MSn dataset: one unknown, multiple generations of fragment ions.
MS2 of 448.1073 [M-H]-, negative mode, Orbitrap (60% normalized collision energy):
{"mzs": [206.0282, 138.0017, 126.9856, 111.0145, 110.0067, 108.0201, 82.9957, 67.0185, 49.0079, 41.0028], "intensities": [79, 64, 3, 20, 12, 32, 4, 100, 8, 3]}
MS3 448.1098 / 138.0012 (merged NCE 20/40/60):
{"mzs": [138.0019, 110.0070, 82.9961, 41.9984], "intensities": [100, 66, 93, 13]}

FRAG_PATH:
C22H18N5O4S-, minus C16H14N4O3 gives C6H4NOS-
{"formula": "C22H19N5O4S", "smiles": "Cc1cc(NC(=O)c2ccco2)sc1C(=O)NC(C(=O)Nc1cn[nH]c1)c1ccccc1"}
